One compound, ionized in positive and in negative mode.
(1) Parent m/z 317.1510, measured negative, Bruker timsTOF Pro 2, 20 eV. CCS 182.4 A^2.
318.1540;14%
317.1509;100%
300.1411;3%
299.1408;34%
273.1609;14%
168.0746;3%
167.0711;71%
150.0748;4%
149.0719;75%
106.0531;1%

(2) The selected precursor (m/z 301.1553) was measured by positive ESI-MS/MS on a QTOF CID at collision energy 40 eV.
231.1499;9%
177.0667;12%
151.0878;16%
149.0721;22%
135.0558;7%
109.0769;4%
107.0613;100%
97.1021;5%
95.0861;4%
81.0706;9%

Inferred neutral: 318.1583 from 317.1510 as [M-H]-, 318.1586 from 301.1553 as [M+H-H2O]+
Candidate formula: C17H22N2O4. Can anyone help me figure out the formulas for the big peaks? from the [M+H-H2O]+ precursor, 177.0667 C9H9N2O2+; 151.0878 C8H11N2O+; 149.0721 C8H9N2O+; 107.0613 C6H7N2+; 81.0706 C6H9+. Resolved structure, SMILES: CC(=O)Nc1ccc(NC(=O)CC2(C(=O)O)CCCCC2)cc1. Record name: 1-{[(4-acetamidophenyl)carbamoyl]methyl}cyclohexane-1-carboxylic acid.
